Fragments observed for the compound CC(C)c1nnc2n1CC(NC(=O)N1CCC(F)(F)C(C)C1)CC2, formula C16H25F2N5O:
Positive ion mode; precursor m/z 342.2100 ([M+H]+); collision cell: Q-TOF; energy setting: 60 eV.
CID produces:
77.0386 6
78.0339 3 C5H4N+
79.0542 12 C6H7+
95.0608 6 C5H7N2+
99.0609 10 C6H8F+
100.0561 4 C5H7FN+
110.0719 6
122.0714 10 C6H8N3+
124.0877 7
125.0954 41
138.1030 9 C7H12N3+
142.0668 3 C7H9FNO+
148.0875 14
149.0947 10
162.1033 5
164.1189 35
165.0778 3 C7H9N4O+
191.0935 37 C9H11N4O+
192.1007 26 C9H12N4O+
207.1246 100 C10H15N4O+
Ion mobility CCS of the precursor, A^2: 182.2
